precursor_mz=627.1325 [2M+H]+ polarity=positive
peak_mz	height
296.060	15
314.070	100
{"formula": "C13H15NO6S", "name": "4-(1,1-dioxo-1lambda6-thiolane-2-amido)-2-methoxybenzoic acid", "smiles": "COc1cc(NC(=O)C2CCCS2(=O)=O)ccc1C(=O)O", "instrument": "Bruker timsTOF Pro 2", "collision_energy": "20 eV", "ccs": "226.6"}
